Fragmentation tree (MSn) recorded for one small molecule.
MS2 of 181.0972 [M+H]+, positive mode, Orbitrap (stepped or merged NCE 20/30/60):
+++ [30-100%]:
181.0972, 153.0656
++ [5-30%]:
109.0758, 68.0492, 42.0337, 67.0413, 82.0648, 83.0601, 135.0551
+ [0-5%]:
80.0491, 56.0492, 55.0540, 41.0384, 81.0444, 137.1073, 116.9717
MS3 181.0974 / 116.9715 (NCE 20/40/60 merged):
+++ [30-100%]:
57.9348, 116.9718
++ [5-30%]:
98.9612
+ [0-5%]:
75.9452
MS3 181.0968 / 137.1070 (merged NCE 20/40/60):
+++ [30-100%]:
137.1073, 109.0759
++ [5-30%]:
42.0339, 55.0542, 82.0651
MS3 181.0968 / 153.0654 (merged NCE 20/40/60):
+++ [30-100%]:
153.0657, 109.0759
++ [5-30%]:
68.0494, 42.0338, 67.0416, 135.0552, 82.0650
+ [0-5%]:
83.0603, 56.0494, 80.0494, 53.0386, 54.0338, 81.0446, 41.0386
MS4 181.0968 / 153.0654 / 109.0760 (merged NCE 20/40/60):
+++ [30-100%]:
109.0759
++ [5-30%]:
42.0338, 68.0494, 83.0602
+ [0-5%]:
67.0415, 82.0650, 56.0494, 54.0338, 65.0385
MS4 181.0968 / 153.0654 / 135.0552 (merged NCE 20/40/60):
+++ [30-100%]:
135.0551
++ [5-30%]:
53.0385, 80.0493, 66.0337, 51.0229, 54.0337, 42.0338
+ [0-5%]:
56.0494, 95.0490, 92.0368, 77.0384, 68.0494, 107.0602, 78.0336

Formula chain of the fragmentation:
C9H13N2O2+, minus CO2 gives C8H13N2+
C9H13N2O2+, minus C2H4 gives C7H9N2O2+, minus CO2 gives C6H9N2+
C9H13N2O2+, minus C2H4 gives C7H9N2O2+, minus H2O gives C7H7N2O+
Q: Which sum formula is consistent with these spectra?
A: C9H12N2O2
Q: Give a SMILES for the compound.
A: c1nn(C)c(C2CCC2)c1C(=O)O
Q: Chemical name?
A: 5-Cyclobutyl-1-methyl-1H-pyrazole-4-carboxylic acid
